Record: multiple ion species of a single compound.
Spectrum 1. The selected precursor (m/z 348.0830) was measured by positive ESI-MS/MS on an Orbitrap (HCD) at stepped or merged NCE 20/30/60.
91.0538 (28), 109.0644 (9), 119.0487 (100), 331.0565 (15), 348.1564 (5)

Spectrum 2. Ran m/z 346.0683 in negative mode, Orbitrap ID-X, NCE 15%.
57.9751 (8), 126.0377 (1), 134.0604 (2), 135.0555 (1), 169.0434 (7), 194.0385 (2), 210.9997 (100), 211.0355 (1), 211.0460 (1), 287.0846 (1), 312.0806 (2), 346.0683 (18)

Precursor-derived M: 347.0757 from 348.0830 as [M+H]+, 347.0756 from 346.0683 as [M-H]-.
formula: C16H17N3O2S2
fragments: from the [M+H]+ precursor, 331.0565 C16H15N2O2S2+; 119.0487 C8H7O+; 91.0538 C7H7+
smiles: Cc1ccccc1C(=O)NC(=S)Nc1sc(C)c(C)c1C(N)=O
